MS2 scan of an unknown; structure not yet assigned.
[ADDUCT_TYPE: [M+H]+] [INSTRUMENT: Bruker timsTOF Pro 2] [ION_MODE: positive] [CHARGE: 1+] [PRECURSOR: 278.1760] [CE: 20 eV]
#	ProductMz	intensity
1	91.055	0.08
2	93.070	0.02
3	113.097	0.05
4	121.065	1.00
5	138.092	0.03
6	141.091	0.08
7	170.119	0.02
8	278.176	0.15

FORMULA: C16H23NO3
SMILES: CCC1OCCCC1C(=O)NCc1ccccc1OC
